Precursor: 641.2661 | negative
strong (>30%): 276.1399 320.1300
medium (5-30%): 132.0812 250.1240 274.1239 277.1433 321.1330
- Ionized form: [2M-H]-
- What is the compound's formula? C20H19NO3
- Annotation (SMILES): O=C(Nc1ccc(C2CC2C(=O)O)cc1)c1ccc2c(c1)CCC2
- Instrument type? Bruker timsTOF Pro 2
- Collision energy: 60 eV
- CCS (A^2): 256.3
